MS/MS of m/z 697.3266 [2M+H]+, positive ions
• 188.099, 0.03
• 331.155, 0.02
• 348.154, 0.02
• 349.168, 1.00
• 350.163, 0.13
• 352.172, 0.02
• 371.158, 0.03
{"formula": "C20H20N4O2", "groups": "amide, nitrile, benzene ring, pyridine, indole", "smiles": "Cc1[nH]c(=O)c(C#N)c(C)c1CCC(=O)Nc1ccc2ccn(C)c2c1", "instrument": "Bruker timsTOF Pro 2", "collision_energy": "40 eV", "ccs": "251.9"}
